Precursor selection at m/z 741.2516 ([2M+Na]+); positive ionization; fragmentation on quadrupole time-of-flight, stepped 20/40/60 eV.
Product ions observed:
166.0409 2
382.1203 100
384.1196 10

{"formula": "C18H21N3O3S", "smiles": "COc1ccc2c(c1)C1(CCO2)CC1C(=O)NC(C)c1nnc(C)s1"}
